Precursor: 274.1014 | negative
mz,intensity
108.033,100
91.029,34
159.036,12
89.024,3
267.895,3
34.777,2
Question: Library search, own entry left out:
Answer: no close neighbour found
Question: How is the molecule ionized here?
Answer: [M-H]-
Question: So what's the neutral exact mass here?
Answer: 275.1081
Question: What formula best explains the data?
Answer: C11H15F2N3O3
Question: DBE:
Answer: 5
Question: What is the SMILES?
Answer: CC(C)(CO)NC(=O)Nc1ccc(OC(F)F)nc1
Question: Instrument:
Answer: Bruker timsTOF Pro 2
Question: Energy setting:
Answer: 60 eV
Question: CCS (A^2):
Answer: 171.2
